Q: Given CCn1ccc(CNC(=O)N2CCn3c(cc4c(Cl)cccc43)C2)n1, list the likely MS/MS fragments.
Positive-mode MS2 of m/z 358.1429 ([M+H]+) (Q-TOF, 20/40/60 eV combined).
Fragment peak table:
81.0459 266 C4H5N2+
109.0770 999 C6H9N2+
143.0735 48 C10H9N+
152.0826 332 C7H10N3O+
154.0658 61 C11H8N+
155.0734 111 C11H9N+
164.0272 108 C9H7ClN+
178.0424 67 C10H9ClN+
190.0428 258 C11H9ClN+
198.0791 51
205.0530 50 C11H10ClN2+
207.0691 437 C11H12ClN2+
233.0487 79 C12H10ClN2O+
315.1380 130
341.1166 30 C18H18ClN4O+
358.1441 179 C18H21ClN5O+
